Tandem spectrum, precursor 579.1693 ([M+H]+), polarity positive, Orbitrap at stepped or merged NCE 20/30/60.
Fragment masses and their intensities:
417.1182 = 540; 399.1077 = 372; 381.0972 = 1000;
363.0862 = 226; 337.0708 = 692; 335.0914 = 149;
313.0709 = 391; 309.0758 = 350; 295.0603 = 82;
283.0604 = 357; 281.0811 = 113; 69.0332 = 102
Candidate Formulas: C23H30Cl2F2N6O5 (-0.4 ppm), C27H30O14 (-2.6 ppm), C22H21F3N10O6 (+3.9 ppm); 401 CHNOPSFCl formulas within 5 ppm
Formula: C27H30O14
Fragments: 417.1182 C21H21O9+, 399.1077 C21H19O8+, 381.0972 C21H17O7+, 337.0708 C19H13O6+, 313.0709 C17H13O6+
Neutral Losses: C6H10O5 (an anhydrohexose) to 417.1182; C6H12O6 (a hexose) to 399.1077
Class: Flavonoid glycosides
Groups: phenol, alcohol, glycoside, benzene ring
Smiles: CC1OC(Oc2cc(O)c3c(=O)cc(-c4ccc(O)cc4)oc3c2C2OC(CO)C(O)C(O)C2O)C(O)C(O)C1O
